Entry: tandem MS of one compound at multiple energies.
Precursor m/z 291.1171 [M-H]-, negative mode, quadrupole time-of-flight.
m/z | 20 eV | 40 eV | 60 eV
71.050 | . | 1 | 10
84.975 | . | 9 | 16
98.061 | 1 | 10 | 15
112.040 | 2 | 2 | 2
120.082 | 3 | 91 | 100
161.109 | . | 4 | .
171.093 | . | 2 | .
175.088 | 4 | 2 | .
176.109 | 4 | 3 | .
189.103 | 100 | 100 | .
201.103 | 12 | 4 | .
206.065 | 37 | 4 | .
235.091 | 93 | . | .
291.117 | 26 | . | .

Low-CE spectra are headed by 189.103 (C11H13N2O-); high-CE spectra are headed by 120.082 (C8H10N-).
Fragments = 235.091 C12H15N2OS-; 206.065 C11H12NOS-; 201.103 C12H13N2O-; 189.103 C11H13N2O-; 120.082 C8H10N-; 98.061 C5H8NO-; 84.975 C3HOS-; 71.050 C4H7O-
Formula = C15H20N2O2S
Name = N-(2,4-dimethylphenyl)-3-propanoyl-1,3-thiazolidine-4-carboxamide
Smiles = CCC(=O)N1CSCC1C(=O)Nc1ccc(C)cc1C
